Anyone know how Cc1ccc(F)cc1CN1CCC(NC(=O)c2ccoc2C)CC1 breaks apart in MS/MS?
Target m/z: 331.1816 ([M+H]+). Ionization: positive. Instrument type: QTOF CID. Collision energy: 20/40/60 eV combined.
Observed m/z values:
| ProductMz | rel_int | assignment |
| :--- | :--- | :--- |
| 77.038 | 0.097 | C6H5+ |
| 82.065 | 0.031 | C5H8N+ |
| 97.045 | 0.027 | C6H6F+ |
| 103.054 | 0.133 | C8H7+ |
| 109.029 | 0.386 | C6H5O2+ |
| 123.061 | 1.000 | C8H8F+ |
| 206.134 | 0.143 | C13H17FN+ |
| 331.182 | 0.859 | C19H24FN2O2+ |
Collision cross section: 177.1
